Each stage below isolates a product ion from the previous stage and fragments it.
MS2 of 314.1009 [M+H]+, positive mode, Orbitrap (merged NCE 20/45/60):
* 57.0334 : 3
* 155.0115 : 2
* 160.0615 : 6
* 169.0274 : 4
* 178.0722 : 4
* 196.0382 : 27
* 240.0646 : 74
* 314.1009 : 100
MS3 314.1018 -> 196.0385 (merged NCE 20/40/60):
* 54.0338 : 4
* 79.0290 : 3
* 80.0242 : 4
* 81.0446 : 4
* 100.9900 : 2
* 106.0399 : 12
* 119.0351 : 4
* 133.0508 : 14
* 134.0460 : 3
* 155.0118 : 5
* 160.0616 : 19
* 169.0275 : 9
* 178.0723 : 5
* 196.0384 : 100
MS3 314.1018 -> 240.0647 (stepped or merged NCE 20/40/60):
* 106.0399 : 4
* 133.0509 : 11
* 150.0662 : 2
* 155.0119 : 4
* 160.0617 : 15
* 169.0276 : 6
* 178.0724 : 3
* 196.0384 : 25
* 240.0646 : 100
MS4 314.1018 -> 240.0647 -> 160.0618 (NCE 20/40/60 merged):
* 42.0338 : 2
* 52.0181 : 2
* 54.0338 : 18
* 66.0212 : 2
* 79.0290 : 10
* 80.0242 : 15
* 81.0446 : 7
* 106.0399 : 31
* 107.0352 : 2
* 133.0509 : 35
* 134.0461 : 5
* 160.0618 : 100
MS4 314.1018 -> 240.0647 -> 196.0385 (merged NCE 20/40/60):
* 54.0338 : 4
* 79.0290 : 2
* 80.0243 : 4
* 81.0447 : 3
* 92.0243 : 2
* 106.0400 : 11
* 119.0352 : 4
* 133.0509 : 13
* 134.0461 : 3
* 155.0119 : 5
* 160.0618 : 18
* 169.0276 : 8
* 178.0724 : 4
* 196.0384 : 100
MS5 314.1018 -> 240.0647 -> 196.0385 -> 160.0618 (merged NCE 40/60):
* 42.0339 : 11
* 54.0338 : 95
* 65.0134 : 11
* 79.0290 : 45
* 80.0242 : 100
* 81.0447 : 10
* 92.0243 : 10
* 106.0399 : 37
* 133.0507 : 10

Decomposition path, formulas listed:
C12H17ClN5O3+ -(C5H10O3)-> C7H7ClN5+
C12H17ClN5O3+ -(C3H6O2)-> C9H11ClN5O+ -(C2H5ClO)-> C7H6N5+
C12H17ClN5O3+ -(C3H6O2)-> C9H11ClN5O+ -(C2H4O)-> C7H7ClN5+ -(ClH)-> C7H6N5+
Formula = C12H16ClN5O3
Smiles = n1(CC(O)CO)cnc(Cl)c2nc(N3CCOCC3)nc1-2
